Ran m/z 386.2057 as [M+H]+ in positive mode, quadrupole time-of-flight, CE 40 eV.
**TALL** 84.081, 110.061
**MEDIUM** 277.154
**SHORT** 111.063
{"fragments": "277.154 C13H20F3N2O+, 110.061 C6H8NO+, 84.081 C5H10N+", "formula": "C19H26F3N3O2", "rdbe": "7", "groups": "urea, pyridine, piperidine, trifluoromethyl", "smiles": "Cc1cnccc1OC1CCN(C(=O)NC2CCCC(C(F)(F)F)C2)CC1"}
